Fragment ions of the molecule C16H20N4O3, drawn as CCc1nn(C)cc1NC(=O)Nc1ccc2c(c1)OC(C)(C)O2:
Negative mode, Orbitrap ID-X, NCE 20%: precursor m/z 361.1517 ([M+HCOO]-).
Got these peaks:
ms2:
  44.998: 79
  124.088: 2  # C6H10N3-
  164.072: 100  # C9H10NO2-
  208.062: 2
  315.147: 48  # C16H19N4O3-
